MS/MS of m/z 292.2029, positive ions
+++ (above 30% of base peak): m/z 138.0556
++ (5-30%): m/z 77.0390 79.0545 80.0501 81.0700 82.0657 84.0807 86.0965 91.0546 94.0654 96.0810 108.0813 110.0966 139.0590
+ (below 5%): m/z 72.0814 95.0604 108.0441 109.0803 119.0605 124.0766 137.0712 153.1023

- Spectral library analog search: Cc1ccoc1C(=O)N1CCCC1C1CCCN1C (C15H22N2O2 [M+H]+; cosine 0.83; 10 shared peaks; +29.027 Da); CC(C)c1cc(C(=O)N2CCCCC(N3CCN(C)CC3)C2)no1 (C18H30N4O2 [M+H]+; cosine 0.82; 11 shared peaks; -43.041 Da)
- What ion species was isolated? [M+H]+
- MolecularFormula: C16H25N3O2
- What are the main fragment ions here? 138.0556 C7H8NO2+; 82.0657 C5H8N+; 81.0700 C6H9+; 80.0501 C5H6N+; 79.0545 C6H7+
- Best-matching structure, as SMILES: CCN1CCC2CCC(C1)N2C(=O)c1cc(C(C)C)on1
- MS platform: Bruker timsTOF Pro 2
- Which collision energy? 60 eV
